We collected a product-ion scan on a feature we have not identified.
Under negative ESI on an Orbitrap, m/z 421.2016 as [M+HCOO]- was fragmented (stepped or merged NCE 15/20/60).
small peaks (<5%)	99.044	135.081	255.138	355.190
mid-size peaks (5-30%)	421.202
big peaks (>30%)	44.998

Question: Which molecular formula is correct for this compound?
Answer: C22H29FO4
Question: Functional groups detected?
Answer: ketone, alcohol, steroid-type tetracycle
Question: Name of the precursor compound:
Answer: fluorometholone
Question: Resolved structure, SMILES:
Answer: CC(=O)C1(O)CCC2C3CC(C)C4=CC(=O)C=CC4(C)C3(F)C(O)CC21C
